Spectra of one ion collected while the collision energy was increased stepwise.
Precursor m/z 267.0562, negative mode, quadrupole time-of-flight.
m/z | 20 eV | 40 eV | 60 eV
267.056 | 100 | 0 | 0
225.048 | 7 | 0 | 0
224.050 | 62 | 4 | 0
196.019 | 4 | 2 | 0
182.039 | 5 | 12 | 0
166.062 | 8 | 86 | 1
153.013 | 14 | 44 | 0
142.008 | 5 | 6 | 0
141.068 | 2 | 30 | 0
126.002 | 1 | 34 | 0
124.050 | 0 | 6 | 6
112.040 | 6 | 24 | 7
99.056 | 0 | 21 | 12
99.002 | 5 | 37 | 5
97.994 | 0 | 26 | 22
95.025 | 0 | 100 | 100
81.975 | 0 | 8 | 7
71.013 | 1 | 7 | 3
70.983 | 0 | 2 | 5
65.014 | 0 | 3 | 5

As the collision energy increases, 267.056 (C10H11N4O3S-) gives way to 95.025 (C4H3N2O-) as the dominant ion.
Q: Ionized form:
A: [M-H]-
Q: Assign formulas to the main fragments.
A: 224.050 C9H10N3O2S-, 182.039 C7H8N3OS-, 153.013 C6H5N2OS-, 141.068 C6H9N2O2-, 112.040 C5H6NO2-, 99.056 C4H7N2O-, 99.002 C3H3N2S-, 97.994 C3H2N2S-
Q: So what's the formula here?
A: C10H12N4O3S
Q: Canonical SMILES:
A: CC(=O)N1CC(C(=O)Nc2nc(C(N)=O)cs2)C1
